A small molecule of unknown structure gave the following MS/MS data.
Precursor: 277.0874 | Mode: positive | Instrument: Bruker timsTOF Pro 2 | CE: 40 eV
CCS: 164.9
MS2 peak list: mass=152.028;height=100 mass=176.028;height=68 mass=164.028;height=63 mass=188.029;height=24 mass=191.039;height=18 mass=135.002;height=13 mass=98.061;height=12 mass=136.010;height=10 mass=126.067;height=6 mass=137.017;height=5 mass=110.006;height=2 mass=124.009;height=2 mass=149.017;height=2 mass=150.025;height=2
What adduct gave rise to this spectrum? [M+H]+
Which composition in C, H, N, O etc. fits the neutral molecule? C11H12N6OS
Can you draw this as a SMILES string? N(Cc1nnc(COC)[nH]1)c1ncnc2sccc12
